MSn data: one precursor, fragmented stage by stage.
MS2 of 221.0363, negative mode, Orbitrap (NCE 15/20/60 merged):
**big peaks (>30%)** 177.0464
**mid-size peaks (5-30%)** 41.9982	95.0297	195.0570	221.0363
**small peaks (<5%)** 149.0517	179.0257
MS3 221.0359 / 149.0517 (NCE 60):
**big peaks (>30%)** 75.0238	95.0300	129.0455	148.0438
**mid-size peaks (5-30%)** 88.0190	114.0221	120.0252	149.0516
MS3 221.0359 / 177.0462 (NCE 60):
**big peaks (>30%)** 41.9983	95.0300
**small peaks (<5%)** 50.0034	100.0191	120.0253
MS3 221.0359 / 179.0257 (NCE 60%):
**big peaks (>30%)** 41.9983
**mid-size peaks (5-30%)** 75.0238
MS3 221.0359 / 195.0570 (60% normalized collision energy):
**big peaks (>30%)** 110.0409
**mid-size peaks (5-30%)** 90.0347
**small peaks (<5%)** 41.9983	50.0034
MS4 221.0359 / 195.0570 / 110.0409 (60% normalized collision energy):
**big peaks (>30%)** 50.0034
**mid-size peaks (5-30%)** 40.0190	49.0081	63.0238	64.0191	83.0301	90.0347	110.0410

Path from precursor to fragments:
C10H6FN2O3-, minus C2O3 gives C8H6FN2-
C10H6FN2O3-, minus CO2 gives C9H6FN2O-
C10H6FN2O3-, minus C2H2O gives C8H4FN2O2-
Q: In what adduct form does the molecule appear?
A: [M-H]-
Q: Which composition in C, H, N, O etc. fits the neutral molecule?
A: C10H7FN2O3
Q: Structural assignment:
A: O=C(O)Cn1cnc2ccc(F)cc2c1=O
